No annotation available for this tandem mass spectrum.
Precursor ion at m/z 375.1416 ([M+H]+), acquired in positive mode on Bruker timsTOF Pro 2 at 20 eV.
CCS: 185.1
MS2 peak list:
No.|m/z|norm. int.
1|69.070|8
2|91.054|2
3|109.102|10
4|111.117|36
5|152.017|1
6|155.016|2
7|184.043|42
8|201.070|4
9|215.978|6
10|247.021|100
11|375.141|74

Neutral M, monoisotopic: 374.1334. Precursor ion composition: C16H27N2O4S2+. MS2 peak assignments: 247.021 C8H11N2O3S2+, 215.978 C7H6NO3S2+, 184.043 C8H10NO2S+, 111.117 C8H15+, 109.102 C8H13+, 69.070 C5H9+. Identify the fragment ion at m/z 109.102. C8H13+. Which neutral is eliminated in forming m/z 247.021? C8H16O. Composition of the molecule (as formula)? C16H26N2O4S2. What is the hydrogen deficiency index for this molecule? 5. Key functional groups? sulfonamide; benzene ring. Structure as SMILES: CNS(=O)(=O)c1cccc(CNS(=O)(=O)CC2(C)CCCCC2)c1. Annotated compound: N-methyl-3-{[(1-methylcyclohexyl)methanesulfonamido]methyl}benzene-1-sulfonamide.
